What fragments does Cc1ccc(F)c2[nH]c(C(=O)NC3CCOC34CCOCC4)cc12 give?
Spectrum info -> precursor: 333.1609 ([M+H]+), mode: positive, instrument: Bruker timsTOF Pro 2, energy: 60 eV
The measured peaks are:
67.054: 11.0 C5H7+, 77.038: 31.1 C6H5+, 79.054: 15.8 C6H7+, 91.054: 14.5 C7H7+, 93.069: 12.4 C7H9+,
95.085: 15.7 C7H11+, 101.038: 8.3, 121.045: 100.0, 135.048: 24.0 C8H6FN+, 148.056: 89.2 C9H7FN+,
150.071: 16.9 C9H9FN+, 176.051: 39.0 C10H7FNO+
CCS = 181.0
